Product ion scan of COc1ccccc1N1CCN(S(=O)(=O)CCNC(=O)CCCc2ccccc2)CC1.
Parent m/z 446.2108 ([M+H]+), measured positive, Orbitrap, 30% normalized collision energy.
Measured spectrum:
strong (>30%): 193.1335 [C11H17N2O+] 254.0846 [C12H16NO3S+]
medium (5-30%): 147.0803 [C10H11O+] 150.0913 [C9H12NO+] 190.1226 [C12H16NO+] 192.1256 [C11H16N2O+] 300.1379 [C13H22N3O3S+] 446.2104 [C23H32N3O4S+]
weak (<5%): 189.1024 [C11H13N2O+] 191.1180 [C11H15N2O+] 283.1113 [C13H19N2O3S+]
